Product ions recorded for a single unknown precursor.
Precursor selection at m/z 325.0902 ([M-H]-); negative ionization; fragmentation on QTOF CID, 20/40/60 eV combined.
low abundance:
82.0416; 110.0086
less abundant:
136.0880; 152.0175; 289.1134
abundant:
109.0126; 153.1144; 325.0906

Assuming [M-H]-, subtracting the adduct gives 325.0902 + 1.0073 = 326.0975 Da for the neutral.
Candidates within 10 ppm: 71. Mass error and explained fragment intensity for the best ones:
C9H16F2N6O3S +0.6 ppm, 88%
C11H20ClFN4O2S -1.5 ppm, 90%
C14H19ClN4OS +2.0 ppm, 100%
C12H18N6OS2 -2.7 ppm, 88%
C11H17ClF2N4O3 +5.4 ppm, 99%
Fragment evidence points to C14H19ClN4OS; deviation +2.0 ppm, 7 rings plus double bonds.
Subformula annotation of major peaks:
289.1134 C14H17N4OS-, loss of hydrogen chloride (ClH)
153.1144 C7H13N4-, loss of C7H5ClOS
152.0175 C7H6NOS-, loss of C7H12ClN3
136.0880 C7H10N3-, loss of C7H8ClNOS
109.0126 C6H5S-, loss of C8H13ClN4O
We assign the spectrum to 3-(5-chlorothiophen-2-yl)-N-[2-methyl-1-(5-methyl-4H-1,2,4-triazol-3-yl)propyl]propanamide, formula C14H19ClN4OS, SMILES Cc1nnc(C(NC(=O)CCc2ccc(Cl)s2)C(C)C)[nH]1.
